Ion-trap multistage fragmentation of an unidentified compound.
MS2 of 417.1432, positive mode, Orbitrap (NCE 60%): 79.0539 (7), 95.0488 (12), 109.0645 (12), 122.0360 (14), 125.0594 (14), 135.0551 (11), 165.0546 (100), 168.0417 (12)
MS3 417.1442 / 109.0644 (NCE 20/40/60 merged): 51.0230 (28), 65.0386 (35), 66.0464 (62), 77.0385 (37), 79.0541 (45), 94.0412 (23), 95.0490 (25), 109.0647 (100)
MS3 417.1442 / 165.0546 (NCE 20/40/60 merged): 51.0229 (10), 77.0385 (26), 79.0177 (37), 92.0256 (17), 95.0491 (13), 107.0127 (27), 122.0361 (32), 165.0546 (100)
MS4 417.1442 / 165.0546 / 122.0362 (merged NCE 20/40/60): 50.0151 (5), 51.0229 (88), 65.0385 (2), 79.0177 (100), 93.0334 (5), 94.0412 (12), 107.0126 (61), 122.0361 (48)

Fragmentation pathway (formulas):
C24H21N2O5+, minus C17H12N2O4 gives C7H9O+
C24H21N2O5+, minus C15H12N2O2 gives C9H9O3+, minus C2H3O gives C7H6O2+
- Which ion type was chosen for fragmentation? [M+H]+
- Provide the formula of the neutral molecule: C24H20N2O5
- Output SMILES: COc1ccc(OC)c(C(=O)c2oc3cc(NC(=O)c4ccccn4)ccc3c2C)c1
